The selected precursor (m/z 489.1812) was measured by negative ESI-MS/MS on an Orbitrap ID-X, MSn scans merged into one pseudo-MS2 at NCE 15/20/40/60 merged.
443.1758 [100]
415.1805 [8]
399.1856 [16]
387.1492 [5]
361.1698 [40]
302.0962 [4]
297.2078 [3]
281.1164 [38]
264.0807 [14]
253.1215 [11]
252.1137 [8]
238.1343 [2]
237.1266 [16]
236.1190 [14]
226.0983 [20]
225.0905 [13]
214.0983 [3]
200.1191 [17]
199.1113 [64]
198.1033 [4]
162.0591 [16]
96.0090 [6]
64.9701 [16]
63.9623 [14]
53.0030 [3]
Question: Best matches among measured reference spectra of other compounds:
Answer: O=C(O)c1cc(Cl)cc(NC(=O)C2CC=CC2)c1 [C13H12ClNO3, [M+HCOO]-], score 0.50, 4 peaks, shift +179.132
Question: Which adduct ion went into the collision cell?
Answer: [M+HCOO]-
Question: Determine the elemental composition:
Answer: C22H28N4O4S
Question: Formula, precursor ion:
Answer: C23H29N4O6S-
Question: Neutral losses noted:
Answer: CH2O2 (formic acid from the adduct) to 443.1758
Question: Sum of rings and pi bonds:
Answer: 11
Question: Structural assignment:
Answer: CCc1nn2c(c1-c1ccc(C)c(S(=O)(=O)N3CCCCCC3)c1)NC(=O)CCC2=O
Question: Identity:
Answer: 3-[3-(AZEPANE-1-SULFONYL)-4-METHYLPHENYL]-2-ETHYL-4H,5H,6H,7H,8H-PYRAZOLO[1,5-A][1,3]DIAZEPINE-5,8-DIONE
